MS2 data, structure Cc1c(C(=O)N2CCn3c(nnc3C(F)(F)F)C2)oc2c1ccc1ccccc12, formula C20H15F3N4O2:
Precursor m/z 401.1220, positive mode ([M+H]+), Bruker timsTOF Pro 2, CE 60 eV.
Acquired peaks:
MZ;INTENSITY %
118.0215;4
127.0548;2
138.0276;3
150.0278;3
151.0548;6
152.0623;40
153.0701;100
165.0698;8
181.0652;4
191.0542;5
209.0603;29
Collision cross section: 193.5
